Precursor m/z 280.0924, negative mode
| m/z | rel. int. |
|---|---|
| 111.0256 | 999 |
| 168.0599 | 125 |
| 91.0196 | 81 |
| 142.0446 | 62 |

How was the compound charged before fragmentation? [M-H]-. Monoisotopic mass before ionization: 281.0998. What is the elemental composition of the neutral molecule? C13H16FN3OS. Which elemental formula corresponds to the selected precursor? C13H15FN3OS-. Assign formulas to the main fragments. 168.0599 C7H10N3S-, 111.0256 C6H4FO-, 91.0196 C6H3O-. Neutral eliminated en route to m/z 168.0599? C6H5FO. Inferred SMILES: CC(C)c1nnc(SCCOc2ccc(F)cc2)[nH]1. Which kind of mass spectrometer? Bruker timsTOF Pro 2. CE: 20/40/60 eV combined. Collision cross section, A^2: 165.3.
